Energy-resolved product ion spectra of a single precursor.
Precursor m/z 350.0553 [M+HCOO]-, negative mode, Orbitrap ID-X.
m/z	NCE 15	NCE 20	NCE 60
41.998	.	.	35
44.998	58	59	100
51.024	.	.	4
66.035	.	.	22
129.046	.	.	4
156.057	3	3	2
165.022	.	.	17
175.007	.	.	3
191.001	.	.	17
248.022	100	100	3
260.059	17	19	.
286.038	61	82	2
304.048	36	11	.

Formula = C14H12ClN3O3
Class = Azolidines / Imidazolidines
Smiles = Cc1c(N2C(=O)C3C(O)CCN3C2=O)ccc(C#N)c1Cl
